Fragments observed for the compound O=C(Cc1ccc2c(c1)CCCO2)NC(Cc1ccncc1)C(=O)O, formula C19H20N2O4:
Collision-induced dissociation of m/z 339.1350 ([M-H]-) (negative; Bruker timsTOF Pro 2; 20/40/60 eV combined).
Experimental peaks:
# +++ (>30%)
165.067 148.041 339.136 104.051
# ++ (5-30%)
92.051 78.036 72.009
